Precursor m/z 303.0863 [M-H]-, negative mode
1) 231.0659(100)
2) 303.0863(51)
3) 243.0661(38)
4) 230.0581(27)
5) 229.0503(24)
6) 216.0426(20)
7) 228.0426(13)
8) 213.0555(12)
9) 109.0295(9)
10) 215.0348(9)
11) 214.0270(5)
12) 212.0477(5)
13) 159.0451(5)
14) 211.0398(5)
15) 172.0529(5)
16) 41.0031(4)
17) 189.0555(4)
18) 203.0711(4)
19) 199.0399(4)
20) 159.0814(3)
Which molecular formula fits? C16H16O6
Chemical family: Organooxygen compounds / Ethers
State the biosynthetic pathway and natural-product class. Shikimates and Phenylpropanoids / Isoflavonoids
Report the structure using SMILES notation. OCC1(O)COc2cc(O)ccc2-c2cc(O)c(O)cc2C1
Name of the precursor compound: (R)-7-(Hydroxymethyl)-7,8-dihydro-6H-dibenzo[b,d]oxocine-3,7,10,11-tetraol
Natural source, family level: Fabaceae
MS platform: Orbitrap ID-X, MSn scans merged into one pseudo-MS2
CE: NCE 20/40/45/60 merged
